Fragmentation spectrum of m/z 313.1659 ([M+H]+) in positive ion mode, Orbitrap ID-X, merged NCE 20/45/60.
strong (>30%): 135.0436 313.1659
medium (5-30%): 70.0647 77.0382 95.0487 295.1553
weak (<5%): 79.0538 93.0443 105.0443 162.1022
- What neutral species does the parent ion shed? H2O (water) to 295.1553
- Molecular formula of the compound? C17H20N4O2
- List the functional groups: amide, methoxy, aniline nitrogen, benzene ring, pyrrolidine, pyrimidine
- Please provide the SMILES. COc1ccccc1C(=O)NCc1nccc(N2CCCC2)n1
